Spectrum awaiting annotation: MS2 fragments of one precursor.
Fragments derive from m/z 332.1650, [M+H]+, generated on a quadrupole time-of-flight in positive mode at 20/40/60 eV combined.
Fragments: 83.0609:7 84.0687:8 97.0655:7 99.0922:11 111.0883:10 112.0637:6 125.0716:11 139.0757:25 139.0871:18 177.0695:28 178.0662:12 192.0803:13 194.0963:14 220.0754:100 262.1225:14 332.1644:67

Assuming [M+H]+, subtracting the adduct gives 332.1650 - 1.0073 = 331.1577 Da for the neutral.
A 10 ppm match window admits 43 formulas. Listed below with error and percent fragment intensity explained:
C12H19F2N7O2 +2.7 ppm, 88%
C14H25N3O4S +3.5 ppm, 88%
C15H18FN7O +6.2 ppm, 65%
Fragment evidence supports C14H25N3O4S and C12H19F2N7O2 equally; accepted formula C14H25N3O4S at +3.5 ppm with RDBE 4.
Consistent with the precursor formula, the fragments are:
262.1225 C10H20N3O3S+, loss of C4H6O
220.0754 C7H14N3O3S+, loss of C7H12O
177.0695 C6H13N2O2S+, loss of C8H13NO2
139.0871 C7H11N2O+, loss of C7H15NO3S
139.0757 C8H11O2+, loss of C6H15N3O2S
Substructure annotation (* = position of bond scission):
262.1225 *CCC(*)C(=O)N1CCN(CCS(N)(=O)=O)CC1
220.0754 *C(=O)N1CCN(CCS(N)(=O)=O)CC1
139.0871 *CCN1CCN(C(*)=O)CC1
139.0757 *C(=O)C1CCOC1C(=C)C
So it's C(CN1CCN(C(=O)C2CCOC2C(=C)C)CC1)S(N)(=O)=O, which fits C14H25N3O4S.
